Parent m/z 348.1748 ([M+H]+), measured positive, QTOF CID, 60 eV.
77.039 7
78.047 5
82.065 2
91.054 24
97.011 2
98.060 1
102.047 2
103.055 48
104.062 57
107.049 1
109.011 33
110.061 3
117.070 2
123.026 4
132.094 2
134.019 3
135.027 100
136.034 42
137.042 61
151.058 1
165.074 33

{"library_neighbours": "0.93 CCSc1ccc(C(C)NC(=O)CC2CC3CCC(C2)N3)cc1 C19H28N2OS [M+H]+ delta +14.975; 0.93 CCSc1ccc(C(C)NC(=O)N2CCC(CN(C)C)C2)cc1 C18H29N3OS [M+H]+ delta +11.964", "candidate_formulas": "C18H25N3O2S (+2.2 ppm), C15H23F6NO (-2.5 ppm), C23H22FNO (-2.9 ppm), C15H29ClF3NS (+4.0 ppm); 51 CHNOPSFCl formulas within 10 ppm", "formula": "C18H25N3O2S", "diagnostic_ions": "91.054 = benzyl/tropylium; 77.039 = phenyl", "rdbe": "8", "smiles": "CCSc1ccc(C(C)NC(=O)N(C)Cc2c(C)noc2C)cc1"}
